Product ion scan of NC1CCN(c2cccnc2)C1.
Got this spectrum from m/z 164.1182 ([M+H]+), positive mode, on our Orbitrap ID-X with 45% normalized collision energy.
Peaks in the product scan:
{"Mz": [56.0493,68.0492,78.0336,80.0492,83.0601,94.0649,105.0445,107.0602,119.0602,121.0759,130.0651,132.0681,136.0869,145.0761,147.0916,164.1183], "abundance": [10,7,19,16,7,15,24,74,42,37,11,19,10,6,74,100], "annotation": ["C3H6N+","C4H6N+","C5H4N+","C5H6N+","C4H7N2+","","C6H5N2+","C6H7N2+","C7H7N2+","C7H9N2+","C9H8N+","C8H8N2+","C7H10N3+","","C9H11N2+","C9H14N3+"]}
